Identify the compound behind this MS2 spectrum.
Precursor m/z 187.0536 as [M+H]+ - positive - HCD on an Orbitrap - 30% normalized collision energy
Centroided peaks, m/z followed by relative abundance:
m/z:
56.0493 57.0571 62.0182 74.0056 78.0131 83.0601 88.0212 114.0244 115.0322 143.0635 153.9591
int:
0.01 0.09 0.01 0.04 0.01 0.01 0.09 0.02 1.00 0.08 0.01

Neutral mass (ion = [M+H]+): 187.0536 - 1.0073 = 186.0463 Da.
How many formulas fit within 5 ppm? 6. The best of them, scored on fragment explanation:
C7H10N2O2S +0.1 ppm, 99%
C5H12FO4P +3.2 ppm, 79%
C15H6 -3.4 ppm, 0%
best_formula=C7H10N2O2S ppm_error=+0.1 rdbe=4
Diagnostic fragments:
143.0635 C6H11N2S+, loss of carbon dioxide (CO2)
115.0322 C4H7N2S+, loss of C3H4O2
Substructures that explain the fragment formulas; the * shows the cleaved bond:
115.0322 *n1ccn(C)c1=S
This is Carbimazole (C7H10N2O2S): Cn1ccn(C(=O)OCC)c1=S
To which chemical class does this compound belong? Organoheterocyclic compounds > Azoles > Imidazoles
